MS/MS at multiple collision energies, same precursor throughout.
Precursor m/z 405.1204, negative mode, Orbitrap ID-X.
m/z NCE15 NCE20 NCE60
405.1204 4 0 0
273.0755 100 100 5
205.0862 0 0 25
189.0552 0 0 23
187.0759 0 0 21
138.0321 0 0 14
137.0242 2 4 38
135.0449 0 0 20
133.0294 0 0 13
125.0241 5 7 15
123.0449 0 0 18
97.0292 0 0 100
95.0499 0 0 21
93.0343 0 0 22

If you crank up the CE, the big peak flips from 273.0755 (C15H13O5-) to 97.0292 (C5H5O2-).
adduct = [M-H]-
fragments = 273.0755 C15H13O5-, 205.0862 C12H13O3-, 189.0552 C11H9O3-, 187.0759 C12H11O2-, 138.0321 C7H6O3-, 137.0242 C7H5O3-, 135.0449 C8H7O2-, 133.0294 C8H5O2-
formula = C20H22O9
name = 3,5-Dihydroxy-2-(4-hydroxyphenyl)-3,4-dihydro-2H-chromen-7-yl pentofuranoside
smiles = C(O)C1OC(Oc2cc(O)c3c(c2)OC(c2ccc(O)cc2)C(O)C3)C(O)C1O
